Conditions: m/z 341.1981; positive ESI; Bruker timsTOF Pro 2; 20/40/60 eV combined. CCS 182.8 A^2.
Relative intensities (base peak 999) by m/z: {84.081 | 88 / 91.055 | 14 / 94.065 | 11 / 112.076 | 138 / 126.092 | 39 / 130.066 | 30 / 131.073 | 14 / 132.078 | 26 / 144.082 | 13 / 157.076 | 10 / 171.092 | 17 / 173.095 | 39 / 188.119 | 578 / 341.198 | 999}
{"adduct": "[M+H]+", "formula": "C19H24N4O2", "groups": "amide, benzene ring, piperidine, pyrazole", "smiles": "CC(=O)N1CCC(C(=O)Nc2cc(-c3ccccc3C)nn2C)CC1"}
